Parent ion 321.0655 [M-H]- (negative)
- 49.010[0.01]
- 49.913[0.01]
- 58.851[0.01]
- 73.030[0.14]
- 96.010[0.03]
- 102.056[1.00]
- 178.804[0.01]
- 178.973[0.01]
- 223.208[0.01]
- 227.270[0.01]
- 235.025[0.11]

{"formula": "C15H15ClN2O4", "fragments": "102.056 C4H8NO2-, 96.010 C4H2NO2-, 73.030 C3H5O2-", "smiles": "CC(CNC(=O)Cc1coc(-c2ccc(Cl)cc2)n1)C(=O)O", "instrument": "Bruker timsTOF Pro 2", "collision_energy": "60 eV", "ccs": "244.0"}
